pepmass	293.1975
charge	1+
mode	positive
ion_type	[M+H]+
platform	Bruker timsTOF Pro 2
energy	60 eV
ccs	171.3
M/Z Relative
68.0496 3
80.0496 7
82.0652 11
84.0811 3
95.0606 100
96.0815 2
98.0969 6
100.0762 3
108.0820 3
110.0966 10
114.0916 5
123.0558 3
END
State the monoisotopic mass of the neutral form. 292.1899. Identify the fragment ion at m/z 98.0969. C6H12N+. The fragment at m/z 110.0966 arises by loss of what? C8H13N3O2. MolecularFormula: C15H24N4O2. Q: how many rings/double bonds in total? 6. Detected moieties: amide, tertiary amine, piperidine, morpholine, pyrazole. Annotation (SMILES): CCN1CCC2C(C1)OCCN2C(=O)Cc1cnn(C)c1.
